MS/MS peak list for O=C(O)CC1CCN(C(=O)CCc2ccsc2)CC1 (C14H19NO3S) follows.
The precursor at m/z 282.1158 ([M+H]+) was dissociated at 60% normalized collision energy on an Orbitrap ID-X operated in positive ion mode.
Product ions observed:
mz,intensity,formula
97.0110,100,C5H5S+
82.0654,86,C5H8N+
111.0268,21,C6H7S+
144.1026,15,C7H14NO2+
83.0494,14,C5H7O+
126.0919,12,C7H12NO+
81.0701,5,C6H9+
67.0544,3,C5H7+
85.0651,3,C5H9O+
